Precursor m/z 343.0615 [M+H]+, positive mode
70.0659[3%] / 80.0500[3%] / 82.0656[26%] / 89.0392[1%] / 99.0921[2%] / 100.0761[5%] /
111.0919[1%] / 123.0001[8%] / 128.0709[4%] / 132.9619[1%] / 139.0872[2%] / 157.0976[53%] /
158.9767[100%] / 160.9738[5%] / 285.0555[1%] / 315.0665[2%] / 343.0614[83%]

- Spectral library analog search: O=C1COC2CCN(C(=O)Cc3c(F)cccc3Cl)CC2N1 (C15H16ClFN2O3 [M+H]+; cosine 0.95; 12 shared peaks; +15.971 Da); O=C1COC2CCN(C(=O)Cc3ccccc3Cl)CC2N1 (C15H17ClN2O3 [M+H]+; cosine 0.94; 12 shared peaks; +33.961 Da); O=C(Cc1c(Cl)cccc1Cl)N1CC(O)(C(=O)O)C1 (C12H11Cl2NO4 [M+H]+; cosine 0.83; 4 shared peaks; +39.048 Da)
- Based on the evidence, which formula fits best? C15H16Cl2N2O3
- Give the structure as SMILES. Clc1cc(CC(=O)N2CCC3OCC(=O)NC3C2)ccc1Cl
- Instrument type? Bruker timsTOF Pro 2
- CE: 20/40/60 eV combined
- CCS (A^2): 173.3
